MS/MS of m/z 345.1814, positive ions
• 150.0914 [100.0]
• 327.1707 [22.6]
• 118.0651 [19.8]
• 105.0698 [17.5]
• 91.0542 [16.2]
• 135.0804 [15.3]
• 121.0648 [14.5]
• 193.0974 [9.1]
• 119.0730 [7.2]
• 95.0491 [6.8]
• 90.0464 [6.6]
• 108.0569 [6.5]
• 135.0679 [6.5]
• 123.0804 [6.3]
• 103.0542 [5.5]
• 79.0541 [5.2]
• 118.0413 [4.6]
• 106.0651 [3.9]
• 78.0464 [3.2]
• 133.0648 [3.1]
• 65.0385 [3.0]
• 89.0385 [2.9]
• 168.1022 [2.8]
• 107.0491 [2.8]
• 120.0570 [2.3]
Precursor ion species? [M+H]+. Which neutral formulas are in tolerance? C19H24N2O4 (+1.5 ppm), C16H28ClF3O2 (+3.3 ppm), C15H28F3O3P (+3.8 ppm); 25 CHNOPSFCl formulas within 5 ppm. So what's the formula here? C19H24N2O4. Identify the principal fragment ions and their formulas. 327.1707 C19H23N2O3+; 150.0914 C9H12NO+; 118.0651 C8H8N+; 105.0698 C8H9+; 91.0542 C7H7+. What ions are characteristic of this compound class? 91.0542 = benzyl/tropylium. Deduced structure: c1ccc(OC)cc1C(O)CNC(=O)NC(C)c1cccc(OC)c1. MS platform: Orbitrap ID-X, MSn scans merged into one pseudo-MS2. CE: merged NCE 15/20/40/60.
